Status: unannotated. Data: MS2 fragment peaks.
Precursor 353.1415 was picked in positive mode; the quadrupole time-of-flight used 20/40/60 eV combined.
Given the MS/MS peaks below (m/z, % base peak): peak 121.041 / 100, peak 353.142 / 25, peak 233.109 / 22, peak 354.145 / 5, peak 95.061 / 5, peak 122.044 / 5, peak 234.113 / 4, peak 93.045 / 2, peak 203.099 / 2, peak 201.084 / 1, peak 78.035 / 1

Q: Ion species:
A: [M+H]+
Q: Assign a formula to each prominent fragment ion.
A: 233.109 C13H14FN2O+
Q: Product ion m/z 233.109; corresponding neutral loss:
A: C6H4N2O
Q: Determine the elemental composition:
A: C19H17FN4O2
Q: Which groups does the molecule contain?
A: amide; benzene ring; pyridine; pyrazole; aryl fluoride
Q: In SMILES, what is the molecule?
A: c1(NC(=O)C2CCOC2c2ccnn2-c2ccc(F)cc2)ccncc1
